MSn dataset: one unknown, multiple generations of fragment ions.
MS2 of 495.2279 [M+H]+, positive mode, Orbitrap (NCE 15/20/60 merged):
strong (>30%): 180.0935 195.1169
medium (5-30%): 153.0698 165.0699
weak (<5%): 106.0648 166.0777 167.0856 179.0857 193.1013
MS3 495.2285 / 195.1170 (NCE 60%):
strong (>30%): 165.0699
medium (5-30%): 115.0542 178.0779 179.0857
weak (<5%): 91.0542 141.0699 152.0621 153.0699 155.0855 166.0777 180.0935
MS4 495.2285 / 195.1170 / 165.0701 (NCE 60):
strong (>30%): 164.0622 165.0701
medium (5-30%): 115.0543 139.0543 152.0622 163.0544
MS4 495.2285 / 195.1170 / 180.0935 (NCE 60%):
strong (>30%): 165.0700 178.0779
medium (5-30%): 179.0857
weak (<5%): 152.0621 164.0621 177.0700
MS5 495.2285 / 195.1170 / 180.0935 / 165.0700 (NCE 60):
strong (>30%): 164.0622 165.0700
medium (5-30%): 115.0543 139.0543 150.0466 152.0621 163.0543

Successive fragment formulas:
C31H31N2O4+, minus C16H16N2O4 gives C15H15+, minus C2H6 gives C13H9+
C31H31N2O4+, minus C16H16N2O4 gives C15H15+, minus CH3 gives C14H12+, minus CH3 gives C13H9+
Formula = C31H30N2O4
Smiles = Cc1ccc(C(NC(=O)Cc2ccc3oc(C(O)c4c(C)noc4C)cc3c2)c2ccccc2)c(C)c1
